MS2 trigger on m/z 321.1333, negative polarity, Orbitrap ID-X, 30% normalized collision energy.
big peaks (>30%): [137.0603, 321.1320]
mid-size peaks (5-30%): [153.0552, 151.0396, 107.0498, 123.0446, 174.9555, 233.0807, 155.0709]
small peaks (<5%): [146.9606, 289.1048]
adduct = [M-H]-
candidate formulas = C14H14N10 (+0.9 ppm), C11H23FN6S2 (-1.2 ppm), C17H22O6 (-3.3 ppm); 18 CHNOPSFCl formulas within 5 ppm
formula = C17H22O6
precursor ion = C17H21O6-
fragments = 153.0552 C8H9O3-; 151.0396 C8H7O3-; 137.0603 C8H9O2-
class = Benzene and substituted derivatives / Xylenes
smiles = COC1(C)C(O)C(=O)C(C)=C(Oc2cc(C)cc(O)c2C)C1O
